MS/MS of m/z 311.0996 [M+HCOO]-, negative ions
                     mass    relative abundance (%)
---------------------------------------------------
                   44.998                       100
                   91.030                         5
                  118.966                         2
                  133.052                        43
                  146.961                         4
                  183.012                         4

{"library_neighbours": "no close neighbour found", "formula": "C11H14N4O4", "fragments": "133.052 C6H5N4-", "class": "Pyrrolopyrimidine nucleosides and nucleotides", "name": "tubercidin", "smiles": "Nc1ncnc2c1ccn2C1OC(CO)C(O)C1O", "instrument": "Orbitrap ID-X", "collision_energy": "NCE 60"}
